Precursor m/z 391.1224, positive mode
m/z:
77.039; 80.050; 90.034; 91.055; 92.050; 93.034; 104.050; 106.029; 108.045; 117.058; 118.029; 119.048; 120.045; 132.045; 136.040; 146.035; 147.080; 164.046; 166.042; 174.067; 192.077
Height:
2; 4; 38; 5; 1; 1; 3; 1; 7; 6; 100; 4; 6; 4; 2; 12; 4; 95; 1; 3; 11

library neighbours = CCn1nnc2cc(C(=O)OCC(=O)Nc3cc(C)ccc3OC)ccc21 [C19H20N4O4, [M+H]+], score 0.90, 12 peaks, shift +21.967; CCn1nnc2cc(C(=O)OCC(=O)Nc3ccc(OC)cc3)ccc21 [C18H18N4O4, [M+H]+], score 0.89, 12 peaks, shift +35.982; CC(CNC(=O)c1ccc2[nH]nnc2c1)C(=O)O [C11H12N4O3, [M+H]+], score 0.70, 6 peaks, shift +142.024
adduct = [M+H]+
neutral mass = 390.1140
formula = C18H16F2N4O4
smiles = c12ccc(C(=O)OCC(=O)Nc3ccccc3OC(F)F)cc1nnn2CC
instrument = Bruker timsTOF Pro 2
collision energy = 60 eV
ccs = 188.1
